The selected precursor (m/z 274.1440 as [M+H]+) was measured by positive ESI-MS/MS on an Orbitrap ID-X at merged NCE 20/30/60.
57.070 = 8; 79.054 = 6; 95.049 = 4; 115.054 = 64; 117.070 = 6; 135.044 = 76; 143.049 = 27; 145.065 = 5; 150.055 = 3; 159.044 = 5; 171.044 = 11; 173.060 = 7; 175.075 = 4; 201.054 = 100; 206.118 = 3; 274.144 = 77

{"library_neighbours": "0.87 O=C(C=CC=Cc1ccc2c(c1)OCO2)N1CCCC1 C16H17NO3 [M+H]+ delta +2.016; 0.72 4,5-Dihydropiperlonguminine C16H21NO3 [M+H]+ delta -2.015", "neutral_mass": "273.1365", "candidate_formulas": "C8H21ClFN5O2 (-0.2 ppm), C16H19NO3 (+0.8 ppm), C9H19N7OS (-1.7 ppm), C11H20ClN5O (+4.0 ppm); 9 CHNOPSFCl formulas within 5 ppm", "formula": "C16H19NO3", "fragments": "201.054 C12H9O3+, 173.060 C11H9O2+, 171.044 C11H7O2+, 143.049 C10H7O+, 135.044 C8H7O2+, 115.054 C9H7+, 79.054 C6H7+, 57.070 C4H9+", "class": "Organoheterocyclic compounds / Benzodioxoles", "np_class": "Shikimates and Phenylpropanoids > Phenylpropanoids (C6-C3)", "groups": "amide, benzene ring", "name": "Piperlonguminine", "smiles": "CC(C)CNC(=O)C=CC=Cc1ccc2c(c1)OCO2", "reported_from": "Piper longum, Piper retrofractum, Zanthoxylum lemairei, Piper scutifolium and others"}
